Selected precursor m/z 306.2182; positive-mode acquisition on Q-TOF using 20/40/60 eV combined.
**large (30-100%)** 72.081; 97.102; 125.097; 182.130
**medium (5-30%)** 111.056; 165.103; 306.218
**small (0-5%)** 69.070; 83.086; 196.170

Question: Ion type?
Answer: [M+H]+
Question: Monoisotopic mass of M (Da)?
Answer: 305.2103
Question: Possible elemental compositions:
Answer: C14H28FN3O3 (-1.8 ppm), C17H27N3O2 (+2.0 ppm), C14H31N3O2S (-9.1 ppm), C12H25F2N7 (-9.9 ppm); 10 CHNOPSFCl formulas within 10 ppm
Question: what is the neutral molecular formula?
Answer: C17H27N3O2
Question: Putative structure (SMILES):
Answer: CC(C)C(NC(=O)CC1CCCCC1)c1nc(C2CC2)no1
